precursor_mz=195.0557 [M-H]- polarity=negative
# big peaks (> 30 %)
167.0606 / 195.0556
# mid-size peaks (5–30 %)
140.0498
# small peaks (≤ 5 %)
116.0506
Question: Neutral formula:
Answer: C12H8N2O
Question: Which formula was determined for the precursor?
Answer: C12H7N2O-
Question: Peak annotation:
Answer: 167.0606 C11H7N2-
Question: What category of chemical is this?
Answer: Alkaloids and derivatives / Harmala alkaloids
Question: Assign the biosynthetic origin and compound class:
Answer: Alkaloids > Tryptophan alkaloids
Question: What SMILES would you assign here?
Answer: O=Cc1nccc2c1[nH]c1ccccc12
Question: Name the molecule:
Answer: 9H-pyrido[3,4-b]indole-1-carbaldehyde
Question: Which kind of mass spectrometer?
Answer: Orbitrap ID-X
Question: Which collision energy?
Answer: NCE 20/45/60 merged
